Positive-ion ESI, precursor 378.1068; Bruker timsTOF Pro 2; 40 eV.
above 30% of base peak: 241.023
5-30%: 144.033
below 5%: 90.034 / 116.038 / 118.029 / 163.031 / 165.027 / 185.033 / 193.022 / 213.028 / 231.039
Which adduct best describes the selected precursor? [M+H]+. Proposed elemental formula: C18H14F3N3O3. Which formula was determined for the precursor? C18H15F3N3O3+. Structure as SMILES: COc1cc(C)ccc1NC(=O)c1ccc(-c2noc(C(F)(F)F)n2)cc1.
